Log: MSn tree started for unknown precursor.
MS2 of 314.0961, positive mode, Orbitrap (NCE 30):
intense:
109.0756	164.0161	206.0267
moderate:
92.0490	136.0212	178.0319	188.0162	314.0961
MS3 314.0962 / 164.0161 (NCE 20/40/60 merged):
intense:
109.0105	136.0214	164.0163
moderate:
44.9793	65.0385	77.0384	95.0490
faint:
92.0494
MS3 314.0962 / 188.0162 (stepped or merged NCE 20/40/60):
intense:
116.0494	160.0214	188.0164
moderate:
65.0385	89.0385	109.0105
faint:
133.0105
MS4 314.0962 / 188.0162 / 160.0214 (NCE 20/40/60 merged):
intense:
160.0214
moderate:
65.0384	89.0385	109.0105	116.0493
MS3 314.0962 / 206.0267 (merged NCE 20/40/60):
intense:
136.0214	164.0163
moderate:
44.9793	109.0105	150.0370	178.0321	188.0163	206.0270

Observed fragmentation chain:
C16H16N3O2S+, minus C8H10N2O gives C8H6NOS+
C16H16N3O2S+, minus C6H10N2O gives C10H6NOS+, minus CO gives C9H6NS+
C16H16N3O2S+, minus C6H8N2 gives C10H8NO2S+
Adduct: [M+H]+
Formula: C16H15N3O2S
Smiles: O=C(CC1Sc2ccccc2NC1=O)NCc1cccnc1
